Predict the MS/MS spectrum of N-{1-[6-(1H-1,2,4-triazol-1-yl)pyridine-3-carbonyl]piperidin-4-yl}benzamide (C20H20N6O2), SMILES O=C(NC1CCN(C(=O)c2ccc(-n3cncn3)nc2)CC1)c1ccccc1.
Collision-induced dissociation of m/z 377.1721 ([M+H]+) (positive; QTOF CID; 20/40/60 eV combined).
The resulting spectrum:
peak_list = [
    (77.0393, 99),
    (84.0811, 27),
    (91.0295, 72),
    (105.0341, 536),
    (118.0405, 79),
    (146.0356, 450),
    (148.0510, 20),
    (173.0468, 119),
    (205.1340, 49),
    (256.1208, 28),
    (377.1735, 1000)
]
CCS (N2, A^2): 208.0
